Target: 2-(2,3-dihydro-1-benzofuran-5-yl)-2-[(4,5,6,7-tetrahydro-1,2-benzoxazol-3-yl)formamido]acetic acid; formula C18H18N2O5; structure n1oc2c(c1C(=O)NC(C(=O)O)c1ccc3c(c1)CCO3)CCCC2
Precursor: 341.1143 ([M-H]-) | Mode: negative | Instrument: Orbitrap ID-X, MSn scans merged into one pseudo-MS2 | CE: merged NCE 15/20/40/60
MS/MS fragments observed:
41.9983:28[CNO-] 52.0191:5[C3H2N-] 66.0348:8[C4H4N-] 89.0271:12[C6H3N-] 122.0612:25[C7H8NO-] 134.0612:12[C8H8NO-] 135.0452:4[C8H7O2-] 144.0331:12 144.0455:45[C9H6NO-] 152.0717:9[C8H10NO2-] 161.0721:6[C9H9N2O-] 199.0514:27[C11H7N2O2-] 200.0591:67[C11H8N2O2-] 201.0669:4[C11H9N2O2-] 297.1243:100[C17H17N2O3-] 341.1139:4[C18H17N2O5-]
